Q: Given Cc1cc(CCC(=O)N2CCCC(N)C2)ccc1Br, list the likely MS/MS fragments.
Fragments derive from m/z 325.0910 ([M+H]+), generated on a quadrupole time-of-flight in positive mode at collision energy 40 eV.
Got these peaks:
30-100%:
84.0809 [C5H10N+]
5-30%:
182.9805 [C8H8Br+],196.9963 [C9H10Br+],118.0784 [C9H10+]
Collision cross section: 162.6
